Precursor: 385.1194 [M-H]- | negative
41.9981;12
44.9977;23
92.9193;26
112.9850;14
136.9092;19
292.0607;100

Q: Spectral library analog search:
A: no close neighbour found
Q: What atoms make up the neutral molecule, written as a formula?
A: C23H18N2O4
Q: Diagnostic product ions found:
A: 41.9981 = cyanate
Q: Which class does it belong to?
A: Organooxygen compounds
Q: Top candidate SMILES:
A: COc1ccc(C(=O)c2oc3cc(NC(=O)c4ccncc4)ccc3c2C)cc1
Q: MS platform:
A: Orbitrap ID-X
Q: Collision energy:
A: NCE 60%
